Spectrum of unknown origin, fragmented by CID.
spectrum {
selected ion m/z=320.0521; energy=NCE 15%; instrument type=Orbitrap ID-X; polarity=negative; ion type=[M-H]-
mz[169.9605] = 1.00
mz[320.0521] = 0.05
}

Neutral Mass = 321.0606
Precursor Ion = C14H14N3O2S2-
Formula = C14H15N3O2S2
Rdbe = 9
Groups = methoxy; pyridine; thiophene; imidazole
Smiles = COc1c(C)cnc(C[S+]([O-])c2nc3sccc3[nH]2)c1C
